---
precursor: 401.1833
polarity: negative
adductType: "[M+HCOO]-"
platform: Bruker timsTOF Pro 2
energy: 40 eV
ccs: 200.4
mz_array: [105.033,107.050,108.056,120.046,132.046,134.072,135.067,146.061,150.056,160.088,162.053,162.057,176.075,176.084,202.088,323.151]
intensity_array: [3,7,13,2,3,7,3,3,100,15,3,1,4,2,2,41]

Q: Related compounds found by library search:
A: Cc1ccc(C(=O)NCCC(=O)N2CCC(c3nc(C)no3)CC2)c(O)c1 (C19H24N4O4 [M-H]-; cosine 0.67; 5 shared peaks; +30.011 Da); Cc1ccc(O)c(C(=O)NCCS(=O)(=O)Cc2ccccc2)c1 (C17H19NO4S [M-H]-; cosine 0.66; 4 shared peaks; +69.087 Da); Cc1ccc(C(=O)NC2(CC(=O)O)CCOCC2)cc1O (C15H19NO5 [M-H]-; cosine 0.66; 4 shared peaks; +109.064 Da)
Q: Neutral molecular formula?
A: C19H24N4O3
Q: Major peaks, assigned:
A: 323.151 C18H19N4O2-; 160.088 C9H10N3-; 150.056 C8H8NO2-
Q: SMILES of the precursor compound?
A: COC1CC(CNC(=O)c2cccc(CO)c2)N(c2cc(C)ncn2)C1
Q: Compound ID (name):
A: 3-(hydroxymethyl)-N-{[(2S,4S)-4-methoxy-1-(6-methylpyrimidin-4-yl)pyrrolidin-2-yl]methyl}benzamide
